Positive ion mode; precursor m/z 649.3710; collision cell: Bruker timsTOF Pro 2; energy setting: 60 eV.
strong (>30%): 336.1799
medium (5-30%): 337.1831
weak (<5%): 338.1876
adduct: [2M+Na]+
formula: C17H23N5O
fragments: 336.1799 C17H23N5NaO+
